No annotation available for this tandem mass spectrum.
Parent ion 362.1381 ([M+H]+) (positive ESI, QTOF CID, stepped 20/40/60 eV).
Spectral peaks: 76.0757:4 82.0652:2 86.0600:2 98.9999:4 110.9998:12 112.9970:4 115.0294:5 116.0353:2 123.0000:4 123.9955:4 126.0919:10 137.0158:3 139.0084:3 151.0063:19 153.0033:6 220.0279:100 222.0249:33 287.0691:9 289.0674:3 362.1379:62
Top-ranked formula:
C17H20ClN5O2
Compound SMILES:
Cc1nn(-c2cccc(Cl)c2)nc1C(=O)N1CC2OCCN(C)C2C1
